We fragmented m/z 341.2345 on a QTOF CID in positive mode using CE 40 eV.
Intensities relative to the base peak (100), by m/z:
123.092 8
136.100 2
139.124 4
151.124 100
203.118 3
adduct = [M+H]+
formula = C20H28N4O
smiles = c12ccc(NCc3c(CC)nn(C)c3CC)cc1CCCN2C(C)=O
